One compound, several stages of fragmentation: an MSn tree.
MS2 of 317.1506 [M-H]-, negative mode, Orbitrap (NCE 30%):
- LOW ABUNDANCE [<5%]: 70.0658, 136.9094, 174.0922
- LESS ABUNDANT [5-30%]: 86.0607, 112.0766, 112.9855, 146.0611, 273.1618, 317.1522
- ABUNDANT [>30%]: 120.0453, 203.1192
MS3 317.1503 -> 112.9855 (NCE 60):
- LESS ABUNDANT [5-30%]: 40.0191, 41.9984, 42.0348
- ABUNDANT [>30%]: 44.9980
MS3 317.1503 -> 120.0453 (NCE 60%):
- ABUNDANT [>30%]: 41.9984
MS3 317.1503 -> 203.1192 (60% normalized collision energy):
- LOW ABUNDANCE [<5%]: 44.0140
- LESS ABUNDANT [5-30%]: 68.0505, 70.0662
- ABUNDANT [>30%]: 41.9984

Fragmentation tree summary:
C17H21N2O4- -(C10H15NO3)-> C7H6NO-
C17H21N2O4- -(C5H6O3)-> C12H15N2O-
Based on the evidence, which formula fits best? C17H22N2O4. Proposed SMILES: C1CN(C(=O)c2cccc(C(=O)O)c2)CCCN1C(=O)C(C)C.
